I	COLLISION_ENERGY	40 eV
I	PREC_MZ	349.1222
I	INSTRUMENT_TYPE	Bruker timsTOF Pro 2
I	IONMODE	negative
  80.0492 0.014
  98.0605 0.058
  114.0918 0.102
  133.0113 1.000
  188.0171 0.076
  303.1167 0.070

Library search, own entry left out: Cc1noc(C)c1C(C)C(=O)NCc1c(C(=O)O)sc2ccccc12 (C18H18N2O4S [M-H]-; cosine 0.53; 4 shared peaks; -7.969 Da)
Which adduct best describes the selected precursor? [M+HCOO]-
Neutral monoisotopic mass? 304.1245
What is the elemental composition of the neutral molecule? C16H20N2O2S
Which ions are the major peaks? 303.1167 C16H19N2O2S-, 188.0171 C10H6NOS-, 133.0113 C8H5S-, 114.0918 C6H12NO-, 98.0605 C5H8NO-
Which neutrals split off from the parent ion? CH2O2 (formic acid from the adduct) to 303.1167
Putative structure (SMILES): C1(C)(O)CCCN(C(=O)NCc2cc3ccccc3s2)C1
